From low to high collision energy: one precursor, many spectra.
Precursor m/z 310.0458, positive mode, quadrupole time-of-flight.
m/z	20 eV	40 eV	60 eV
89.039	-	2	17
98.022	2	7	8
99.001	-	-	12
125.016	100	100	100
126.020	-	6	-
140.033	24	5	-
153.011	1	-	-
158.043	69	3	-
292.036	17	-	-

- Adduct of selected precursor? [M+H]+
- Which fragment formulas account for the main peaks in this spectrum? 292.036 C12H10ClF3NO2+, 158.043 C4H7F3NO2+, 140.033 C4H5F3NO+
- Molecular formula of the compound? C12H11ClF3NO3
- Best-matching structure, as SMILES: O=C(O)CC(NC(=O)Cc1cccc(Cl)c1)C(F)(F)F
